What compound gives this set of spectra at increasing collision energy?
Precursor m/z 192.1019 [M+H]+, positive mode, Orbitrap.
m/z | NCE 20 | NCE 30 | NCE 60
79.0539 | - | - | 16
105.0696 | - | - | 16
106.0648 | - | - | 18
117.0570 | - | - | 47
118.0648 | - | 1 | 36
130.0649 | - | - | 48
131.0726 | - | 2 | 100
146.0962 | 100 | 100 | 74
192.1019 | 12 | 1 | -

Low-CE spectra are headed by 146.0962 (C10H12N+); high-CE spectra are headed by 131.0726 (C9H9N+).
{"formula": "C11H13NO2", "smiles": "CC1CC(C(=O)O)c2ccccc2N1", "name": "2-methyl-1,2,3,4-tetrahydroquinoline-4-carboxylic acid"}
